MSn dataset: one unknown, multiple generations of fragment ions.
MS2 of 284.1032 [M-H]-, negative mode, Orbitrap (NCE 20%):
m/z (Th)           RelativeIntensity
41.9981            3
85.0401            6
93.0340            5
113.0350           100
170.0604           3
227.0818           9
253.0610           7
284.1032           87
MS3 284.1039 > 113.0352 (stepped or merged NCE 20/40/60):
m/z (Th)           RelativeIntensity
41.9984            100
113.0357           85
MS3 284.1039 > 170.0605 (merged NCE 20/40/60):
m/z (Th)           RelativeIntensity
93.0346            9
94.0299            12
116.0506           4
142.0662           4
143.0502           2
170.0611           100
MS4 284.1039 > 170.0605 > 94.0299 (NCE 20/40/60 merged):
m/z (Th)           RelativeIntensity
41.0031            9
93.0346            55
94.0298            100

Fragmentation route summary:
C15H14N3O3- -(C11H9NO)-> C4H5N2O2-
C15H14N3O3- -(C4H6N2O2)-> C11H8NO- -(C6H4)-> C5H4NO-
Formula	C15H15N3O3
Smiles	c1ccccc1Oc1cc(C(=O)NCC(=O)NC)ccn1
